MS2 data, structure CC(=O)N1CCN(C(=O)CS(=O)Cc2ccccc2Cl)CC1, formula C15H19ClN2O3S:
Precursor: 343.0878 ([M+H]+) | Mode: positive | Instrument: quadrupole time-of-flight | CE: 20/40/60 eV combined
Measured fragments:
mz	I	Ion
343.088	0.08	C15H20ClN2O3S+
325.077	0.04	C15H18ClN2O2S+
301.078	0.09	C13H18ClN2O2S+
297.083	0.03	C14H18ClN2OS+
218.072	0.03
201.070	0.06
176.062	0.03
159.059	0.02	C6H11N2OS+
156.988	0.02	C7H6ClS+
129.102	0.02	C6H13N2O+
127.087	0.03	C6H11N2O+
125.016	1.00	C7H6Cl+
99.000	0.04
90.046	0.03	C7H6+
89.039	0.09	C7H5+
